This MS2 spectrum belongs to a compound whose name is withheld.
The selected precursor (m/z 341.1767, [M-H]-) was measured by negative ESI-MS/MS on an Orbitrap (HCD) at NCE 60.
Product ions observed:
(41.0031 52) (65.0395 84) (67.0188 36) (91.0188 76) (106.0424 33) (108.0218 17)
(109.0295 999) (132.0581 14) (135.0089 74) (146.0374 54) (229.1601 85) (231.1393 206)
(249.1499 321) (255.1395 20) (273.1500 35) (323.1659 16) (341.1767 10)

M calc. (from [M-H]-): 341.1767 + 1.0073 = 342.1840 Da
5 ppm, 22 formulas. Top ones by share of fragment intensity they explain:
C14H26N6O2S +0.5 ppm, 68%
C18H27FO5 -0.8 ppm, 97%
C12H28FN4O4P +2.2 ppm, 46%
C21H26O4 +2.5 ppm, 100%
C11H24F2N6O4 +3.7 ppm, 46%
best_formula=C21H26O4 ppm_error=+2.5 rdbe=9
Reading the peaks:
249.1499 C15H21O3-, loss of C6H4O
231.1393 C15H19O2-, loss of C6H6O2
146.0374 C9H6O2-, loss of C12H19O2
135.0089 C7H3O3-, loss of C14H22O
109.0295 C6H5O2-, loss of C15H20O2
91.0188 C6H3O-, loss of C15H22O3
65.0395 C5H5-, loss of C16H20O4
So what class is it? Organic oxygen compounds / Organooxygen compounds
Taxonomic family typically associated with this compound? Myristicaceae
The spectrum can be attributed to Malabaricone B, C21H26O4, O=C(CCCCCCCCc1ccc(O)cc1)c1c(O)cccc1O.
